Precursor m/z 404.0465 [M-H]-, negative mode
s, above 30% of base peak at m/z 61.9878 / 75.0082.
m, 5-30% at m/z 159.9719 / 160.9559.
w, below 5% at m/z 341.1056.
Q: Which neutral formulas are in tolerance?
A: C19H8F5N3O2 (+0.3 ppm), C11H10ClF6N7O (-0.4 ppm), C20H17Cl2NO4 (+0.8 ppm), C11H12F5N5O4S (+1.9 ppm), C17H18Cl2FNO5 (-2.0 ppm); 114 CHNOPSFCl formulas within 5 ppm
Q: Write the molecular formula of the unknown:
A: C20H17Cl2NO4
Q: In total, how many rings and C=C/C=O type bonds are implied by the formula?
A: 12
Q: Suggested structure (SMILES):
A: O=C(COc1ccc(Cl)cc1Cl)NCC(O)c1ccc(-c2ccco2)cc1
Q: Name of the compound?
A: 2-(2,4-dichlorophenoxy)-N-{2-[4-(furan-2-yl)phenyl]-2-hydroxyethyl}acetamide
Q: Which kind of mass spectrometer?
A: Orbitrap ID-X
Q: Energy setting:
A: NCE 15%
